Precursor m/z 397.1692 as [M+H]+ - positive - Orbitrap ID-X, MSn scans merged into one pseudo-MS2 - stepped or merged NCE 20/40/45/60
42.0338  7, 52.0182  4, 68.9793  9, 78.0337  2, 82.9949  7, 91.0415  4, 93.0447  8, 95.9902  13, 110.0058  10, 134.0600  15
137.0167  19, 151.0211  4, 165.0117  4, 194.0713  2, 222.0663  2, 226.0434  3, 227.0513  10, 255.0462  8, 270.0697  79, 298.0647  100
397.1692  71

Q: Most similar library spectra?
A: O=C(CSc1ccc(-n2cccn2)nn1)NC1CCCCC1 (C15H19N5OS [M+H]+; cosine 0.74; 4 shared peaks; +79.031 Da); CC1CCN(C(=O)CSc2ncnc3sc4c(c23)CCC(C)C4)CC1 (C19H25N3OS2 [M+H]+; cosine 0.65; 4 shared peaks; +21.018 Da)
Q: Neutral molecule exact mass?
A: 396.1620
Q: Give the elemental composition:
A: C21H24N4O2S
Q: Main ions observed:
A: 298.0647 C15H12N3O2S+; 270.0697 C14H12N3OS+; 42.0338 C2H4N+
Q: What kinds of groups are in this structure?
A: amide, methoxy, benzene ring, thiophene, pyrimidine
Q: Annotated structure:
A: COc1ccc(-c2nc(C)c3c(N)c(C(=O)NC4CCCCC4)sc3n2)cc1
